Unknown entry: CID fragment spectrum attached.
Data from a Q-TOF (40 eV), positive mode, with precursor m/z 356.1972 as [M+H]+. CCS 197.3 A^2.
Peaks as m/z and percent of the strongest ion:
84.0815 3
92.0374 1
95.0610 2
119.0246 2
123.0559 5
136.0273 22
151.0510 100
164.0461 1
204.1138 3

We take [M+H]+, so the intact neutral weighs 356.1972 - 1.0073 = 355.1899 Da.
44 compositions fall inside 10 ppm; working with C20H25N3O3 (+0.9 ppm; RDBE 10).
Interpreting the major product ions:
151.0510 C7H7N2O2+, loss of C13H19NO
136.0273 C6H4N2O2+, loss of C14H22NO
123.0559 C6H7N2O+, loss of C14H19NO2
Fragment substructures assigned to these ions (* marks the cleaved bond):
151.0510 *C(=O)Nc1cccnc1OC
136.0273 *Oc1ncccc1NC(*)=O
123.0559 *Nc1cccnc1OC
Confirmed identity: 4-(2,6-dimethylphenoxy)-N-(2-methoxypyridin-3-yl)piperidine-1-carboxamide, C20H25N3O3, COc1ncccc1NC(=O)N1CCC(Oc2c(C)cccc2C)CC1
